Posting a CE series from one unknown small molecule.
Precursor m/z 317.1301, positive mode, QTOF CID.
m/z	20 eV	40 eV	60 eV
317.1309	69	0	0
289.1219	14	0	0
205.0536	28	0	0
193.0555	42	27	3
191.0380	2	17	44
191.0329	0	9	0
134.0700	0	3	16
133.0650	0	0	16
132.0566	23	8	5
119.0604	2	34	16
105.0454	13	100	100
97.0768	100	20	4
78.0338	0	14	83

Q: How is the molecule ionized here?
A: [M+H]+
Q: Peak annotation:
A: 205.0536 C9H9N4S+, 193.0555 C8H9N4S+, 191.0380 C8H7N4S+, 78.0338 C5H4N+
Q: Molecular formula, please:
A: C13H16N8S
Q: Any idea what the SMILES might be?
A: S(Cc1nnnn1CCC)c1nnc(-c2cccnc2)n1C
